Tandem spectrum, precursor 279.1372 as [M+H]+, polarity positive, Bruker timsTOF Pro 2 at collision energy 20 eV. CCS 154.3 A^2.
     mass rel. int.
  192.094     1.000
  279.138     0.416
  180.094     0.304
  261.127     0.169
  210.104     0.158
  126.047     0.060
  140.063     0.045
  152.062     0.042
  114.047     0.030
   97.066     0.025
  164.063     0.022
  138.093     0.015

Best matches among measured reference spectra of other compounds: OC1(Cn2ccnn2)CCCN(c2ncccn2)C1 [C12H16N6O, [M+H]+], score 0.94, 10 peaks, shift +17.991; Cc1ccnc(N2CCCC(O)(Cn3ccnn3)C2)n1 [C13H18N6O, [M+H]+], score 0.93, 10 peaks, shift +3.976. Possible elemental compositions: C12H15FN6O (+2.8 ppm), C12H23O5P (+5.8 ppm), C16H19FO3 (-6.8 ppm); 22 CHNOPSFCl formulas within 10 ppm. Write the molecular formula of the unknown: C12H15FN6O. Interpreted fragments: 261.127 C12H14FN6+, 210.104 C10H13FN3O+, 192.094 C10H11FN3+, 180.094 C9H11FN3+, 126.047 C5H5FN3+. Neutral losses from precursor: H2O (water) to 261.127. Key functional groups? alcohol, piperidine, pyrimidine, aryl fluoride. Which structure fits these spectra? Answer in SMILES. n1nccn1CC1(O)CCCN(c2ncc(F)cn2)C1.
